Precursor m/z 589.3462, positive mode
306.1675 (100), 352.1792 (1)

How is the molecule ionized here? [2M+Na]+
neutral_monoisotopic_mass: 283.1784
Which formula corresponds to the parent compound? C15H25NO4
Which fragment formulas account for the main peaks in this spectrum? 306.1675 C15H25NNaO4+
Instrument: Bruker timsTOF Pro 2
Energy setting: 40 eV
Collision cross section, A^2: 238.1
